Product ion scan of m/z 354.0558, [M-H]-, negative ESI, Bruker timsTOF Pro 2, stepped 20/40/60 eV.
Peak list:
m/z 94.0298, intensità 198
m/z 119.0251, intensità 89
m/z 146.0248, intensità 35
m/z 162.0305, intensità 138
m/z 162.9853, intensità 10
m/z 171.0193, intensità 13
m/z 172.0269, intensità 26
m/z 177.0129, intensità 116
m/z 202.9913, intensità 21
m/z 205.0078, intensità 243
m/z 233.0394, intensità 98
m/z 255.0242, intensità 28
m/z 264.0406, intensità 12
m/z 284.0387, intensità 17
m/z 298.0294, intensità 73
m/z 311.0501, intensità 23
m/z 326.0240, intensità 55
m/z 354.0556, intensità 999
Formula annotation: C17H13N3O4S
Assigned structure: O=C(Nc1nc(-c2ccc3c(c2)OCCO3)cs1)c1ccc(=O)[nH]c1
Best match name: N-[4-(2,3-dihydro-1,4-benzodioxin-6-yl)-1,3-thiazol-2-yl]-6-oxo-1,6-dihydropyridine-3-carboxamide
